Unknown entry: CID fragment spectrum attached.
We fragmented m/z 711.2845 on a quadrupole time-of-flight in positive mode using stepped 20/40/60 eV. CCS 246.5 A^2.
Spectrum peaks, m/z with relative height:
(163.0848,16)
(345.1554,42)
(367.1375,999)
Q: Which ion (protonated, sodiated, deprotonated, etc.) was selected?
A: [2M+Na]+
Q: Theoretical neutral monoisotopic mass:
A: 344.1485
Q: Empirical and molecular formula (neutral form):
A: C17H20N4O4
Q: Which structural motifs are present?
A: amide; benzene ring; piperidine
Q: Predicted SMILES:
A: CC(=O)NC1CCCN(C(=O)COc2ccc(-c3nnco3)cc2)C1
